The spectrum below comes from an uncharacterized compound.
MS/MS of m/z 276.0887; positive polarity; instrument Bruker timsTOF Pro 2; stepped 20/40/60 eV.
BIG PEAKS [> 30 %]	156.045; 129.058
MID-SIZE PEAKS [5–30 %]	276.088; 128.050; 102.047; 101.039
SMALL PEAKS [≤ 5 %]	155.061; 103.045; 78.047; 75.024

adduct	[M+H]+
formula	C15H9N5O
smiles	c1ccc2c(-c3nc(-c4cnccn4)no3)ccnc2c1
